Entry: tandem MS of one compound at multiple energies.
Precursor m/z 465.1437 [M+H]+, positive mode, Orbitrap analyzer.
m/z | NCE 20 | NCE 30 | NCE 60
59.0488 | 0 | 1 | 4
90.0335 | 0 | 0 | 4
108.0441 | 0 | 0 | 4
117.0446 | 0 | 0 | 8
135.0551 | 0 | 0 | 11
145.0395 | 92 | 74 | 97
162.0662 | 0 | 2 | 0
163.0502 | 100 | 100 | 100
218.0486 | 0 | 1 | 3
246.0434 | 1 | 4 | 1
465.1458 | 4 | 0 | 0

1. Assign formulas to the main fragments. 163.0502 C8H7N2O2+, 145.0395 C8H5N2O+, 135.0551 C7H7N2O+
2. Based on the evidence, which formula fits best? C23H21ClN6O3
3. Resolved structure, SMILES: COCCOc1nc(-c2ccc(Cl)nc2)nc2c1CN(C(=O)c1ncn3ccccc13)CC2
4. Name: THPP-1
